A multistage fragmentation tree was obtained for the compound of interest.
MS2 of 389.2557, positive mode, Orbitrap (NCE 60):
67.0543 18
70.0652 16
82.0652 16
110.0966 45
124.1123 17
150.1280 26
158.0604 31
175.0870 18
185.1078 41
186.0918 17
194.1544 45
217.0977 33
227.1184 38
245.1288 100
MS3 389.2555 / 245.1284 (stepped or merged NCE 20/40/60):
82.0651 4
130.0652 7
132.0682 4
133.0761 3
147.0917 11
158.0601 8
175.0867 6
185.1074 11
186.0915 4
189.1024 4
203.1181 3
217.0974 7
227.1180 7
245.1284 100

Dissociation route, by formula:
C21H33N4O3+, minus C7H16N2O gives C14H17N2O2+
- Precursor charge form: [M+H]+
- Which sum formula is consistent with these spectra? C21H32N4O3
- SMILES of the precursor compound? CC(=O)Nc1ccc(C(=O)NCCCN2CCOCC2)c(N2CCCCC2)c1
- Name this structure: 4-ACETAMIDO-N-[3-(MORPHOLIN-4-YL)PROPYL]-2-(PIPERIDIN-1-YL)BENZAMIDE
